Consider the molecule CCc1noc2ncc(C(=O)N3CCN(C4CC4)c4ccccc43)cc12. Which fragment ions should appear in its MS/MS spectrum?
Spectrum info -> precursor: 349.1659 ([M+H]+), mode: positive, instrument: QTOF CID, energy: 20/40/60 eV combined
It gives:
145.0777 22 = C9H9N2+; 147.0556 21 = C8H7N2O+; 173.1078 67 = C11H13N2+; 175.0509 73 = C9H7N2O2+; 177.0658 18 = C9H9N2O2+; 349.1667 100 = C20H21N4O2+
